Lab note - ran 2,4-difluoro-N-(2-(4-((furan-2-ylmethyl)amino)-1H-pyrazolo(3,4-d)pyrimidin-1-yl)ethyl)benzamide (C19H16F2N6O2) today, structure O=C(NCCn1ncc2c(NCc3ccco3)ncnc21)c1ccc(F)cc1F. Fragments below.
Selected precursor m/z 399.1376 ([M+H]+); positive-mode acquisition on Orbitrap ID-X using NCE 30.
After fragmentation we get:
- large (>30%): 81.0335
- medium (5-30%): 216.0884 184.0572
- small (<5%): 148.0620 331.1120 399.1384 53.0386
